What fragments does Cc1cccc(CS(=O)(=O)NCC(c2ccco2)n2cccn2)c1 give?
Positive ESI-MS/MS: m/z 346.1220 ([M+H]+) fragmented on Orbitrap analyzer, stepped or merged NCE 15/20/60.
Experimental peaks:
105.0695 999
214.1225 703
278.0847 80
69.0444 58
79.0538 34
171.0802 27
109.0518 25
185.0958 24
